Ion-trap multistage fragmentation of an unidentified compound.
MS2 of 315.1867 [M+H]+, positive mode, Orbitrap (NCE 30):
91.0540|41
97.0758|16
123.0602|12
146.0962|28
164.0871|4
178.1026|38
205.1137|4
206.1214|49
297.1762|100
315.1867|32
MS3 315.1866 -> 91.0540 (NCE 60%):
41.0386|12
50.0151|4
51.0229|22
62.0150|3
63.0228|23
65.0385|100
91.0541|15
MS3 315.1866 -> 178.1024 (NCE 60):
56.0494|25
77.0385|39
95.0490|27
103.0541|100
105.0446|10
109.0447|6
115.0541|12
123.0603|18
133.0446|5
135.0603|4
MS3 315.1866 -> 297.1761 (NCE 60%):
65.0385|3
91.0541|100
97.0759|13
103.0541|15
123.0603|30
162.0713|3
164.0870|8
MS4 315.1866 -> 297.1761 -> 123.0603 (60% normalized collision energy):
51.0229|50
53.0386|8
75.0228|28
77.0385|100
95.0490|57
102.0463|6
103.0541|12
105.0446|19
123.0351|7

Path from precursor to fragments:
C19H24FN2O+ -(C12H17FN2O)-> C7H7+
C19H24FN2O+ -(C8H11NO)-> C11H13FN+
C19H24FN2O+ -(H2O)-> C19H22FN2+ -(C11H14N2)-> C8H8F+
Formula: C19H23FN2O
Annotation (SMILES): C1CN(CC(O)c2ccc(F)cc2)CCN1Cc1ccccc1
